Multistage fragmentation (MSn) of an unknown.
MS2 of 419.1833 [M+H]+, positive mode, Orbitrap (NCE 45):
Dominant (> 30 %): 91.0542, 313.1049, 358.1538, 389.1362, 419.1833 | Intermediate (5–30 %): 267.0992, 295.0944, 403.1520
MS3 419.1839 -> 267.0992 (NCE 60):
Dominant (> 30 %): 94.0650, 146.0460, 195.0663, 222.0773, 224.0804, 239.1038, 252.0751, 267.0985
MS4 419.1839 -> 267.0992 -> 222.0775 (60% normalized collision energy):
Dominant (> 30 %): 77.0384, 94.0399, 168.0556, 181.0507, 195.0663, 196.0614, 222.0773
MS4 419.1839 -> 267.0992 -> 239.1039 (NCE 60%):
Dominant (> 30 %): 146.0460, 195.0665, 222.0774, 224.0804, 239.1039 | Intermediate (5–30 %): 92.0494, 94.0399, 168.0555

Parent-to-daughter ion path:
C22H23N6O3+ -(C9H12O2)-> C13H11N6O+ -(CH3NO)-> C12H8N5+
C22H23N6O3+ -(C9H12O2)-> C13H11N6O+ -(CO)-> C12H11N6+
Which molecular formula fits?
C22H22N6O3
Q: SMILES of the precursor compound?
COc1cc(Nc2nc(NCc3ccccc3)c3nccnc3n2)cc(OC)c1OC
